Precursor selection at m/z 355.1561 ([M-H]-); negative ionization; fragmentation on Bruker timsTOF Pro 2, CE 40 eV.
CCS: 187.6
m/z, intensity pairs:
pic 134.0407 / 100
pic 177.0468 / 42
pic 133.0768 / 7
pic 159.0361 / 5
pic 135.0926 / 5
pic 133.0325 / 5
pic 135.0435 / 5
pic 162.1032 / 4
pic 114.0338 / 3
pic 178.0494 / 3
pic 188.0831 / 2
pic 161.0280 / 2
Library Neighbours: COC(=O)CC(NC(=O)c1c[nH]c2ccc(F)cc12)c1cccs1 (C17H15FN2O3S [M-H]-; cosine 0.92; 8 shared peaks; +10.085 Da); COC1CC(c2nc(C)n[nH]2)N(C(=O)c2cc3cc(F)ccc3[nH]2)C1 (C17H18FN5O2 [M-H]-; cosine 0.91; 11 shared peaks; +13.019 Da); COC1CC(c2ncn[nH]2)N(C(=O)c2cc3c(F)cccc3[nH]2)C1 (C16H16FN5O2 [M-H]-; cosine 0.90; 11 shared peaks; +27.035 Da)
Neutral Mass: 356.1649
Formula: C19H21FN4O2
Fragments: 177.0468 C9H6FN2O-, 162.1032 C9H12N3-, 159.0361 C9H4FN2-, 135.0926 C8H11N2-, 134.0407 C8H5FN-, 133.0768 C8H9N2-, 133.0325 C8H4FN-
Groups: amide, methoxy, benzene ring, indole, pyrrolidine, imidazole, aryl fluoride
Smiles: c1(C(=O)N2CC(OC)CC2c2nc(C)c(C)[nH]2)cc2c(F)cccc2[nH]1
